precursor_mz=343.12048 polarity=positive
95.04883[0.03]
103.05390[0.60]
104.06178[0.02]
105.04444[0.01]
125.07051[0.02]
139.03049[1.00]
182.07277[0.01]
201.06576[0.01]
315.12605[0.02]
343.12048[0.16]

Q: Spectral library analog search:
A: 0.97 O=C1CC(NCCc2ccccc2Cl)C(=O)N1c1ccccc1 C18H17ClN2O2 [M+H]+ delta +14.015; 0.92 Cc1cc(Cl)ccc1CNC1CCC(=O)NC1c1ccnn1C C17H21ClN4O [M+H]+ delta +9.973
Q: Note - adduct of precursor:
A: [M+H]+
Q: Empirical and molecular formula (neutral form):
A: C19H19ClN2O2
Q: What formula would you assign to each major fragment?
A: 139.03049 C8H8Cl+, 103.05390 C8H7+
Q: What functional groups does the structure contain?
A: imide, secondary amine, benzene ring, aryl chloride
Q: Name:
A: 3-{[2-(4-chlorophenyl)ethyl]amino}-1-(4-methylphenyl)pyrrolidine-2,5-dione
Q: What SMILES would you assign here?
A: Cc1ccc(N2C(=O)CC(NCCc3ccc(Cl)cc3)C2=O)cc1
Q: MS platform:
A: Orbitrap ID-X
Q: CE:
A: NCE 20/30/60 merged
